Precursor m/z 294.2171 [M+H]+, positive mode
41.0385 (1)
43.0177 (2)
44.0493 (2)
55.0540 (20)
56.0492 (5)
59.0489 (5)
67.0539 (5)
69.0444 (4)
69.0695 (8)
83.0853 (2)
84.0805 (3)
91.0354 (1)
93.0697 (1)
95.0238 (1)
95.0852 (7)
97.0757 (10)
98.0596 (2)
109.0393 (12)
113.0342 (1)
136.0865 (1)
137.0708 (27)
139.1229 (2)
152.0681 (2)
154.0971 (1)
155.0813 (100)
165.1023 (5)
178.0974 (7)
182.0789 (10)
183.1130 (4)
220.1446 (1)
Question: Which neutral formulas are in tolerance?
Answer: C11H28ClN7 (+1.2 ppm), C16H27N3O2 (-1.7 ppm), C9H24FN9O (+3.5 ppm), C9H27N9S (-4.1 ppm)
Question: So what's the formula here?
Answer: C16H27N3O2
Question: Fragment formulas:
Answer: 178.0974 C9H12N3O+; 137.0708 C7H9N2O+; 97.0757 C5H9N2+; 69.0695 C5H9+; 55.0540 C4H7+
Question: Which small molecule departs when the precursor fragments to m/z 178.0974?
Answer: C7H16O
Question: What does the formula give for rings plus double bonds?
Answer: 5
Question: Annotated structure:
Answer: CCn1nc(C(C)C)cc1C(=O)NC1CCOC(C)(C)C1
Question: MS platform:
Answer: Orbitrap ID-X
Question: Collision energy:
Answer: NCE 60
